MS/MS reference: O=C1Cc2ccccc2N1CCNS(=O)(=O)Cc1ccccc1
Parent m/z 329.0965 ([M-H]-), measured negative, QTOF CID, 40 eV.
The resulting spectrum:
       m/z   相対強度 [%]         帰属
================================
   78.9738          7     HNO2S-
  116.0511          4     C8H6N-
  131.0382          6    C8H5NO-
  132.0454         45    C8H6NO-
  144.0455         15    C9H6NO-
  145.0536          6    C9H7NO-
  158.0613          6   C10H8NO-
  170.0276         13  C7H8NO2S-
  175.0878        100 C10H11N2O-
CCS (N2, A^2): 168.0
